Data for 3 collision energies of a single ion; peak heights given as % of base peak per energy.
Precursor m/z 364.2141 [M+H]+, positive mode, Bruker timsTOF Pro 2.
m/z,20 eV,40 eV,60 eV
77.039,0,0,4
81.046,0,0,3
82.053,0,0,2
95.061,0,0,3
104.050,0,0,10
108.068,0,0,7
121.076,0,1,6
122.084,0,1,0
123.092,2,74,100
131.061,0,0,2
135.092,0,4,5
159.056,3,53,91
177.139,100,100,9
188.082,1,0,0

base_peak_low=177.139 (C11H17N2+); base_peak_high=123.092 (C7H11N2+)
1. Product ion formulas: 177.139 C11H17N2+; 159.056 C9H7N2O+; 123.092 C7H11N2+
2. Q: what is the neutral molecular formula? C21H25N5O
3. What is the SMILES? Cn1nc(C(=O)N2CC(C)(C)C2c2nccn2CC2CC2)c2ccccc21
